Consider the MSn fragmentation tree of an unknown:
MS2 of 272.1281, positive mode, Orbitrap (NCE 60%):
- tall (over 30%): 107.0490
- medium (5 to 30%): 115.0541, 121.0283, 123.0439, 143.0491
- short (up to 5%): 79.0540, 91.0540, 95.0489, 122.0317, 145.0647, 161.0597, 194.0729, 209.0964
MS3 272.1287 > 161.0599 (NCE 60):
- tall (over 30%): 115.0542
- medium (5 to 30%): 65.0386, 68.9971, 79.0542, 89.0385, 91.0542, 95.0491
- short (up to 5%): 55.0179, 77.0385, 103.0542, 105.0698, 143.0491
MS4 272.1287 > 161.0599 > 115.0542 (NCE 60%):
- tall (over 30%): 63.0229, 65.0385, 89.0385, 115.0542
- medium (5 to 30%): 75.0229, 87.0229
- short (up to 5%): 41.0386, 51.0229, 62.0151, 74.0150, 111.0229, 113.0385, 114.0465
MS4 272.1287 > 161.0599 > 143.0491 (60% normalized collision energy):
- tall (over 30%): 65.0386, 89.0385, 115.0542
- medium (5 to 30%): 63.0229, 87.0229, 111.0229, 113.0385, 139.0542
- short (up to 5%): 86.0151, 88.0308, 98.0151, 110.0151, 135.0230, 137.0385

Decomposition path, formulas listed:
C16H18NO3+ -(C6H9NO)-> C10H9O2+ -(CH2O2)-> C9H7+
C16H18NO3+ -(C6H9NO)-> C10H9O2+ -(H2O)-> C10H7O+
In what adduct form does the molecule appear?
[M+H]+
Formula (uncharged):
C16H17NO3
Likely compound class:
Benzylisoquinolines
Structure, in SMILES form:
Oc1ccc(CC2NCCc3cc(O)c(O)cc32)cc1
Compound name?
Norcoclaurine
What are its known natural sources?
Gnetum parvifolium, Nelumbo nucifera, Gnetum montanum, Aconitum triphyllum and 3 more
